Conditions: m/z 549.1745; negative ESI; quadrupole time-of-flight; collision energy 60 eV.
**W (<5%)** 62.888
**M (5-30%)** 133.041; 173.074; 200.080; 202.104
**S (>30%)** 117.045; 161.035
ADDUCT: [2M-H]-
NEUTRAL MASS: 275.0906
FORMULA: C13H13N3O4
FRAGMENTS: 161.035 C8H5N2O2-, 133.041 C7H5N2O-, 117.045 C7H5N2-
GROUPS: carboxylic acid; amide; nitrile; pyridine; morpholine
NAME: 4-(5-cyano-6-methylpyridine-2-carbonyl)morpholine-3-carboxylic acid
SMILES: Cc1nc(C(=O)N2CCOCC2C(=O)O)ccc1C#N
